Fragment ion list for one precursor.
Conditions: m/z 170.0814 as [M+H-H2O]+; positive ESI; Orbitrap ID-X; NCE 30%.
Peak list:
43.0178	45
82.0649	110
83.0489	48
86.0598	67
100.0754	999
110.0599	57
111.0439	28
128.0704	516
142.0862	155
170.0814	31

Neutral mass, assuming [M+H-H2O]+: 170.0814 + 17.0033 = 187.0847 Da.
C8H13NO4 is the only composition matching at 5 ppm (delta +1.2 ppm, RDBE 3).
Formulas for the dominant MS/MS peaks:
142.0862 C7H12NO2+, loss of carbon monoxide (CO)
128.0704 C6H10NO2+, loss of ketene (C2H2O)
110.0599 C6H8NO+, loss of acetic acid (C2H4O2)
100.0754 C5H10NO+, loss of C3H2O2
86.0598 C4H8NO+, loss of C4H4O2
83.0489 C5H7O+, loss of C3H5NO2
82.0649 C5H8N+, loss of C3H4O3
43.0178 C2H3O+, loss of C6H9NO2
Parts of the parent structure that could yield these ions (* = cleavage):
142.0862 *CCC(=O)C(C)NC(C)=O
128.0704 *CC(=O)C(C)NC(C)=O
100.0754 *CCC(=O)C(C)N*
86.0598 *C(C)NC(C)=O
Record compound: Alaremycin 2 [C8H13NO4] CC(=O)NC(C)C(=O)CCC(=O)O
